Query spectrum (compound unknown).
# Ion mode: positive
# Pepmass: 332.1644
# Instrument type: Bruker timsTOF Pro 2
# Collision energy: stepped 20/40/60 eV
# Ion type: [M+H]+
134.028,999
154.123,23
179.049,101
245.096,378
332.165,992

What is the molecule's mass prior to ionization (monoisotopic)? 331.1566
Formula, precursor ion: C14H26N3O4S+
Main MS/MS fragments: 245.096 C10H17N2O3S+, 179.049 C5H11N2O3S+, 134.028 C4H8NO2S+
Proposed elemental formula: C14H25N3O4S
Rings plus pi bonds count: 4
Please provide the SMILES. C1(NC(=O)CN2CCCS2(=O)=O)CCCC1N1CCC(O)C1
So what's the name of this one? 2-(1,1-dioxo-1lambda6,2-thiazolidin-2-yl)-N-[(1R,2S)-2-(3-hydroxypyrrolidin-1-yl)cyclopentyl]acetamide
